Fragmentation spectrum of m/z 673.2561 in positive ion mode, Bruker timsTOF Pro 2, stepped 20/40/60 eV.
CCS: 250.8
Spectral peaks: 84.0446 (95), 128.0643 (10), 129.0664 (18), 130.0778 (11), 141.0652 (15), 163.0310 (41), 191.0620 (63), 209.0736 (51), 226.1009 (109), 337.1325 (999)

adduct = [2M+H]+
formula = C17H21ClN2O3
groups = amide, lactam, benzene ring, aryl chloride
smiles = O=C1CCC(C(=O)NCC2(c3cccc(Cl)c3)CCOCC2)N1
